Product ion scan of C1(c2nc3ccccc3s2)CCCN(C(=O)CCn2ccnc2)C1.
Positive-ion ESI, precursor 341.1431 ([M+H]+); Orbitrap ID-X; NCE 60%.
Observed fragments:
55.018;8
70.065;9
84.081;9
136.022;7
148.022;22
162.037;14
173.030;10
174.037;16
186.037;7
187.045;32
188.053;11
190.069;19
200.053;17
202.069;100
228.048;7
245.074;16
